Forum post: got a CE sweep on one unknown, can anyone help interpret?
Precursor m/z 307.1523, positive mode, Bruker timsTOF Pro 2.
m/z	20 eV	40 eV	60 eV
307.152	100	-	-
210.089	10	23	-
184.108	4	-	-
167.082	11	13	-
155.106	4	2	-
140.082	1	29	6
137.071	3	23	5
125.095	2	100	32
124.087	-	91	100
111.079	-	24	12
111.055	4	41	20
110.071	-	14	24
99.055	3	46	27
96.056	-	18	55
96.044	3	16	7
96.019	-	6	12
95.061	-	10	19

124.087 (C6H10N3+) becomes the base peak at high energy, while 307.152 (C13H19N6O3+) holds that role at low energy.
{"adduct": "[M+H]+", "formula": "C13H18N6O3", "smiles": "CCn1nncc1C(=O)NC1COCC1Oc1cnn(C)c1"}
